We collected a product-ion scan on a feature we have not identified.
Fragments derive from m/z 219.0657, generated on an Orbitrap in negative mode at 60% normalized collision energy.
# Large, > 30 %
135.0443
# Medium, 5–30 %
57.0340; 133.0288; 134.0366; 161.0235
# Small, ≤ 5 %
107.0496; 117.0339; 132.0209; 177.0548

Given [M-H]-, one obtains M = 219.0657 + 1.0073 = 220.0730 Da.
Q: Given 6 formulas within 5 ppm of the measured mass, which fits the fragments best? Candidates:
C7H13ClN4O2 +1.2 ppm, 9%
C10H14F2OS -1.7 ppm, 14%
C6H13N4O3P +2.0 ppm, 39%
C12H12O4 -2.6 ppm, 100%
C7H12F4O3 +3.3 ppm, 4%
C12H12O4 (-2.6 ppm, RDBE 7) gives the best fit to the product ions.
My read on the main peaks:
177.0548 C10H9O3-, loss of C2H2O
135.0443 C8H7O2-, loss of C4H4O2
134.0366 C8H6O2-, loss of C4H5O2
133.0288 C8H5O2-, loss of C4H6O2
107.0496 C7H7O-, loss of C5H4O3
57.0340 C3H5O-, loss of C9H6O3
Rough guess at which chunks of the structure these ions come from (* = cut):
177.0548 *C=C(O)C=Cc1ccc(O)c(O)c1
135.0443 *C=Cc1ccc(O)c(O)c1
134.0366 *C=Cc1ccc(O)c(O)c1
133.0288 *C=Cc1ccc(O)c(O)c1
These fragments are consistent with hispolon, C12H12O4 (CC(=O)C=C(O)C=Cc1ccc(O)c(O)c1).
